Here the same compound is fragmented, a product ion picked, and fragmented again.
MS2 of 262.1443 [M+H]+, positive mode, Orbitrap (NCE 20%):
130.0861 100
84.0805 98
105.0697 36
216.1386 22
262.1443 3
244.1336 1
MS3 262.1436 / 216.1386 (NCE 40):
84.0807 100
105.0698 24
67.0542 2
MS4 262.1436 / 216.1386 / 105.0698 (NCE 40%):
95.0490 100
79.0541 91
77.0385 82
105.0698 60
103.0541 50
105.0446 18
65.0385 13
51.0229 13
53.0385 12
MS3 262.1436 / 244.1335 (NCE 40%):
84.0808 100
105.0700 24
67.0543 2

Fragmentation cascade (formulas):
C15H20NO3+, minus CH2O2 gives C14H18NO+, minus C6H9NO gives C8H9+
C15H20NO3+, minus H2O gives C15H18NO2+
formula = C15H19NO3
smiles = Cc1cccc(CC(=O)NC2(C(=O)O)CCCC2)c1
